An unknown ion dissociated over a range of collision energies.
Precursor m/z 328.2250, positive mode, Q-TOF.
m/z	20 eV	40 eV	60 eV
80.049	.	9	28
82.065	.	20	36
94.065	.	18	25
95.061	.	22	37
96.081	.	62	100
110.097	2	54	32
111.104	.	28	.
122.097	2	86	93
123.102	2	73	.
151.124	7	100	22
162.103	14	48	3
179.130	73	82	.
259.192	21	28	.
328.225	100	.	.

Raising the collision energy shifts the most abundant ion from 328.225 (C17H26N7+) to 96.081 (C6H10N+).
The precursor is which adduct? [M+H]+
Deduce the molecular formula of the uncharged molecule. C17H25N7
Which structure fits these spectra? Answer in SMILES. n1(C2CC2)c(CN2CCCCC2Cn2ccnn2)nnc1C1CC1
